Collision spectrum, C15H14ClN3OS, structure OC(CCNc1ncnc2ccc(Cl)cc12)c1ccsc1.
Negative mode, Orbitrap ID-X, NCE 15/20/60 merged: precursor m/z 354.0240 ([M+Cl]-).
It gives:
82.9953 (10)
178.0163 (69)
318.0460 (100) [C15H13ClN3OS-]
